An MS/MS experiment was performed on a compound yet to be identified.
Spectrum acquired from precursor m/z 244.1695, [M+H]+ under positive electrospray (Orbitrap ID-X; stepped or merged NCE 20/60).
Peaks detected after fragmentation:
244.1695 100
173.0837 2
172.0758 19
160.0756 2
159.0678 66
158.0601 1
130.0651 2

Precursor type [M+H]+; M(neutral) = 244.1695 - 1.0073 = 243.1622 Da.
Mass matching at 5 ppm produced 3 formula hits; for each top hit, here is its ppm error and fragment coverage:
C16H21NO -0.4 ppm, 100%
C6H19F2N7O +1.3 ppm, 24%
C11H21F4N +5.0 ppm, 0%
Fragment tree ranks C16H21NO first (-0.4 ppm, RDBE 7).
Sub-formulas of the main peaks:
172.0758 C11H10NO+, loss of C5H12
159.0678 C10H9NO+, loss of C6H13
Substructure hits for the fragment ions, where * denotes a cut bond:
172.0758 *CCc1cc(=O)c2ccccc2[nH]1
159.0678 *Cc1cc(=O)c2ccccc2[nH]1
Solution: 2-heptylquinolin-4(1H)-one (C16H21NO), SMILES O=c1cc(CCCCCCC)[nH]c2ccccc12.
Reported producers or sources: Ruta graveolens, Pseudomonas aeruginosa
